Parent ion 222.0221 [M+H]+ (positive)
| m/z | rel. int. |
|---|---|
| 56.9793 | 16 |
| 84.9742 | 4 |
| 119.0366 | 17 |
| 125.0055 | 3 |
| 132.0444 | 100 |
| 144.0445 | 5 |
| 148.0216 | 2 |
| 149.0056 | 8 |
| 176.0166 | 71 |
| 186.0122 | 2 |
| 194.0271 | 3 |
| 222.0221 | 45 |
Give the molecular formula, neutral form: C10H7NO3S. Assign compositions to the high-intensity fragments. 176.0166 C9H6NOS+. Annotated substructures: carboxylic acid, phenol, benzene ring, thiazole. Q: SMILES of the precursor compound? c1sc(-c2ccc(O)cc2)nc1C(=O)O. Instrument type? Orbitrap ID-X. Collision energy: 45% (normalized).
